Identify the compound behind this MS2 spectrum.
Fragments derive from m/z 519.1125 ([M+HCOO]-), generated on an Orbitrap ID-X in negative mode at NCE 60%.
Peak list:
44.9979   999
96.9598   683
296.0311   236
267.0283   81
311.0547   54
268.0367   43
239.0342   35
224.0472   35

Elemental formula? C23H22O11. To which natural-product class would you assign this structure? Shikimates and Phenylpropanoids > Isoflavonoids > Isoflavones. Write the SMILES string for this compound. COc1c2c(cc3occ(-c4ccc(OC5OC(CO)C(O)C(O)C5O)cc4)c(=O)c13)OCO2. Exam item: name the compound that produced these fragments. 5-Methoxy-4'-(beta-D-glucopyranosyloxy)-6,7-(methylenedioxy)isoflavone. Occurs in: Iris pseudopumila.
